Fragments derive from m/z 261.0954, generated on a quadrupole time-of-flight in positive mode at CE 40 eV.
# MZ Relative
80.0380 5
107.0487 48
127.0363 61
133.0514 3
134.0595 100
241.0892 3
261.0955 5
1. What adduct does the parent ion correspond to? [M+H]+
2. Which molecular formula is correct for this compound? C13H10F2N4
3. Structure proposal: Fc1cccc(F)c1CNc1cnc2[nH]ncc2c1
